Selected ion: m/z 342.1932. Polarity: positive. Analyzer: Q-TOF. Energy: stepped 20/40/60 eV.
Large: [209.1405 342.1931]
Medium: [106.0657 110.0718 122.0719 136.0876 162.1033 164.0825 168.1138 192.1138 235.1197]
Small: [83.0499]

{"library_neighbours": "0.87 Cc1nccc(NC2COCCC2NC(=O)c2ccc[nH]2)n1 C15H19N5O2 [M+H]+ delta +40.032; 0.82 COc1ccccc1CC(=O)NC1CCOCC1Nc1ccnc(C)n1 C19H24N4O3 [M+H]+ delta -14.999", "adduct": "[M+H]+", "neutral_mass": "341.1852", "formula": "C18H23N5O2", "precursor_ion": "C18H24N5O2+", "fragments": "235.1197 C11H15N4O2+; 209.1405 C10H17N4O+; 192.1138 C10H14N3O+; 168.1138 C8H14N3O+; 164.0825 C8H10N3O+; 122.0719 C6H8N3+; 110.0718 C5H8N3+; 106.0657 C7H8N+", "smiles": "Cc1nccc(NC2COCCC2NC(=O)c2[nH]ccc2C2CC2)n1"}
